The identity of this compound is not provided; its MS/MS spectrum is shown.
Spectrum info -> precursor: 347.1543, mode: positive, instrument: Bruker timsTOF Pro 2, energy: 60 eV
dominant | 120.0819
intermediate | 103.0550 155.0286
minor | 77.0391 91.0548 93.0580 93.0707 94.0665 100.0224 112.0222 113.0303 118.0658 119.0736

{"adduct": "[M+H]+", "formula": "C17H22N4O2S", "groups": "amide, urea, benzene ring, thiazole", "smiles": "CCC(=O)Nc1ccc(C(C)NC(=O)NCc2scnc2C)cc1"}
